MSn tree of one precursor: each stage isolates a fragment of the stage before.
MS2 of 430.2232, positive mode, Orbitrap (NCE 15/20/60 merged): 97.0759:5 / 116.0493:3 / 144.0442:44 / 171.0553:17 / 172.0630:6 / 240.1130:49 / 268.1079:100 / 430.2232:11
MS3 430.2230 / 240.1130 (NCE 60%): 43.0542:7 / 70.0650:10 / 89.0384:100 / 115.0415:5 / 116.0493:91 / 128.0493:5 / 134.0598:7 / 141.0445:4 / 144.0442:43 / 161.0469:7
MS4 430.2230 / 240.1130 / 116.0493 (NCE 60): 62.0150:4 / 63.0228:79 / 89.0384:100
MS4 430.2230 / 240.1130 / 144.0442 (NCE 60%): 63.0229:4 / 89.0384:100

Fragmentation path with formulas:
C25H28N5O2+, minus C11H14N2O gives C14H14N3O+, minus C6H8N2O gives C8H6N+
C25H28N5O2+, minus C11H14N2O gives C14H14N3O+, minus C5H8N2 gives C9H6NO+
ADDUCT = [M+H]+
FORMULA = C25H27N5O2
SMILES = CCCc1nnc(-c2cc3ccccc3n2CC(=O)N2CCN(c3ccccc3)CC2)o1
